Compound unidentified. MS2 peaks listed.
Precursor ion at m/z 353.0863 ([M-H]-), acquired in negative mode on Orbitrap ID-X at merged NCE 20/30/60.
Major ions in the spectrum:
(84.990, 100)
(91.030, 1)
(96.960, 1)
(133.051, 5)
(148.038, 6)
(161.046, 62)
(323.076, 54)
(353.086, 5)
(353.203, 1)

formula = C15H13F3N4O3
smiles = Cc1noc2ncnc(NC(CO)c3ccccc3OC(F)(F)F)c12
